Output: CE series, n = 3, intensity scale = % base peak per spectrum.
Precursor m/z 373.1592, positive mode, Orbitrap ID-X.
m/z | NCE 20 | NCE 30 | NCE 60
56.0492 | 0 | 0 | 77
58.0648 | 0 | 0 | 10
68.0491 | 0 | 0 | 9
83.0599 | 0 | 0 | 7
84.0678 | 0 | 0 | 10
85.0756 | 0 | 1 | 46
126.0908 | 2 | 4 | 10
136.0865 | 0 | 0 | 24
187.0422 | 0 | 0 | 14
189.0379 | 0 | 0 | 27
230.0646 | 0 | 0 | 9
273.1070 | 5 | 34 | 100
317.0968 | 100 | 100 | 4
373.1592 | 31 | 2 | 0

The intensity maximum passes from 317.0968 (C11H12F3N6O2+) at low energy to 273.1070 (C10H12F3N6+) at high energy.
Adduct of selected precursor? [M+H]+. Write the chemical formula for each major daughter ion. 317.0968 C11H12F3N6O2+, 273.1070 C10H12F3N6+, 189.0379 C6H4F3N4+, 126.0908 C7H12NO+, 85.0756 C4H9N2+, 58.0648 C3H8N+, 56.0492 C3H6N+. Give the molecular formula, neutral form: C15H19F3N6O2. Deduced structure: CC(C)(C)OC(=O)N1CCN(c2ccc3nnc(C(F)(F)F)n3n2)CC1. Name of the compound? tert-butyl 4-[3-(trifluoromethyl)-[1,2,4]triazolo[4,3-b]pyridazin-6-yl]piperazine-1-carboxylate.
